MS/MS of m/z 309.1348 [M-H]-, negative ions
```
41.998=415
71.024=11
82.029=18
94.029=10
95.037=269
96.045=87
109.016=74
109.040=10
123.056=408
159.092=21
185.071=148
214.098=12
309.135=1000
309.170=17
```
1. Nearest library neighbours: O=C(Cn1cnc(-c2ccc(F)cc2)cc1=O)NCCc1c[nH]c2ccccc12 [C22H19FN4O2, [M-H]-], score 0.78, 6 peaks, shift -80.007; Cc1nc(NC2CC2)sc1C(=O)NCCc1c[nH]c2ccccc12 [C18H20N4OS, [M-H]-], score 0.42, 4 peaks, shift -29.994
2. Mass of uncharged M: 310.1430
3. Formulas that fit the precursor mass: C12H18F4N4O (+1.3 ppm), C16H22O6 (+1.4 ppm), C10H15FN10O (+2.1 ppm), C17H18N4O2 (-2.9 ppm), C8H20FN8O2P (-3.3 ppm); 17 CHNOPSFCl formulas within 5 ppm
4. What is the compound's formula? C17H18N4O2
5. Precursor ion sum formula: C17H17N4O2-
6. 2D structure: Cc1ccc(=O)n(CC(=O)NCCc2c[nH]c3ccccc23)n1
7. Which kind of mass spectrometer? Orbitrap ID-X
8. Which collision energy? merged NCE 20/30/60
